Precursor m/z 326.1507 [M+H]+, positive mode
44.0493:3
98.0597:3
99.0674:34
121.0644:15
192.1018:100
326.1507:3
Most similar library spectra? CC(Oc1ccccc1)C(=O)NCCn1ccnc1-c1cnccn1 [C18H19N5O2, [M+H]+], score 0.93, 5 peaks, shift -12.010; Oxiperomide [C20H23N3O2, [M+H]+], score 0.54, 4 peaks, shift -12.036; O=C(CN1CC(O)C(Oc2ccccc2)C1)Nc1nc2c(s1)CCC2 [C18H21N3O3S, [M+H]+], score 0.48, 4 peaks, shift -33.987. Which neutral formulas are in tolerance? C18H19N3O3 (+2.4 ppm), C15H26ClF2NS (-2.6 ppm), C12H21F2N3O5 (-4.6 ppm), C9H24N7O2PS (-4.8 ppm); 18 CHNOPSFCl formulas within 5 ppm. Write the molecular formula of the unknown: C18H19N3O3. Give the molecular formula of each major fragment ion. 192.1018 C11H14NO2+; 121.0644 C8H9O+; 99.0674 C5H9NO+; 98.0597 C5H8NO+. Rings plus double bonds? 11. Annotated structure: C(CNC(=O)C(C)Oc1ccccc1)n1cc(-c2ccoc2)cn1. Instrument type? Orbitrap ID-X. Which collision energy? 30% (normalized).
